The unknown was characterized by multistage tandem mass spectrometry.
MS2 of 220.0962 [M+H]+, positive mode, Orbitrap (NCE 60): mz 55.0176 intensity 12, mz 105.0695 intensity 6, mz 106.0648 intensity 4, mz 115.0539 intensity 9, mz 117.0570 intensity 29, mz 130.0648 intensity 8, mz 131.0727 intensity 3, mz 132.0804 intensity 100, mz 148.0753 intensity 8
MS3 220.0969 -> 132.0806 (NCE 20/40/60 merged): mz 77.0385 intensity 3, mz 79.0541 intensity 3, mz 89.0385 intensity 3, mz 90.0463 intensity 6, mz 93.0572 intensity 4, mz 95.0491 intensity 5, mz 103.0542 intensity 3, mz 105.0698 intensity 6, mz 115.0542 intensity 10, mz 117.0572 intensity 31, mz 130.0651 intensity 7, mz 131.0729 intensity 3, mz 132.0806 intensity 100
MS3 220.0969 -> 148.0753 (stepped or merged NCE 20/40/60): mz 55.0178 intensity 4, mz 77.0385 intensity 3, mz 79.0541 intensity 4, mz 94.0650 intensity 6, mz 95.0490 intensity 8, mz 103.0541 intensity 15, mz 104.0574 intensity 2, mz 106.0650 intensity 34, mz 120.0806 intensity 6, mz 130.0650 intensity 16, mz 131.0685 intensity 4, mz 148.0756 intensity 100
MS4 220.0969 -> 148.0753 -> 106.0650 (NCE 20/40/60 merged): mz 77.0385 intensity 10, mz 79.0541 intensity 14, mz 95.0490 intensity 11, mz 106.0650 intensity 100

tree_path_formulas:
C12H14NO3+ -(C3H4O3)-> C9H10N+
C12H14NO3+ -(C3H4O2)-> C9H10NO+ -(C2H2O)-> C7H8N+
Formula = C12H13NO3
Smiles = O=C(O)CCN1C(=O)CCc2ccccc21
Name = 3-(2-oxo-1,2,3,4-tetrahydroquinolin-1-yl)propanoic acid
